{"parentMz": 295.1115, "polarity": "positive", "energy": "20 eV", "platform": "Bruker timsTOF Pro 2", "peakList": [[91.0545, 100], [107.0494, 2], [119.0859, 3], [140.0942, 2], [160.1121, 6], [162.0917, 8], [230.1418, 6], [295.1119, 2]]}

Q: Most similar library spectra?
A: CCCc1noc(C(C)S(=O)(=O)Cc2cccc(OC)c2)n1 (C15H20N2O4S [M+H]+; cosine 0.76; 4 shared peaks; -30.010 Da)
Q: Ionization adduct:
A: [M+H]+
Q: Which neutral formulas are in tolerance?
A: C14H18N2O3S (+1.4 ppm), C11H16F6O2 (-4.2 ppm), C9H18F4N2O2S (+5.8 ppm), C7H18F3N4O3P (-9.0 ppm), C11H20Cl2N4O (+9.5 ppm); 38 CHNOPSFCl formulas within 10 ppm
Q: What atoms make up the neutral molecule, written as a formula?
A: C14H18N2O3S
Q: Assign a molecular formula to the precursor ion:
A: C14H19N2O3S+
Q: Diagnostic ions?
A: 91.0545 = benzyl/tropylium
Q: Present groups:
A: sulfone; benzene ring
Q: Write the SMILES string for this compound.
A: CC(C)c1noc(C(C)S(=O)(=O)Cc2ccccc2)n1
